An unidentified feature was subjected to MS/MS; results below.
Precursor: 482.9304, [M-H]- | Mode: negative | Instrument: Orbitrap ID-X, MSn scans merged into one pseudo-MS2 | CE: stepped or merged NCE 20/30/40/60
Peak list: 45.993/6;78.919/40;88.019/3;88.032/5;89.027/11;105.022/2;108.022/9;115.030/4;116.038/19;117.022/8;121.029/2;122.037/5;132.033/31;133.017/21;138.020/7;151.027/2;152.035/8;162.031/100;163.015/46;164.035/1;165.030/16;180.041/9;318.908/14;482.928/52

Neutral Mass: 483.9382
Precursor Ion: C16H13Br2N4O4-
Fragments: 163.015 C7H3N2O3-; 162.031 C7H4N3O2-; 78.919 Br-
Formula: C16H14Br2N4O4
Smiles: Cc1c(Br)cc(NCC(=O)NN=Cc2cc([N+](=O)[O-])ccc2O)cc1Br
Name: L67
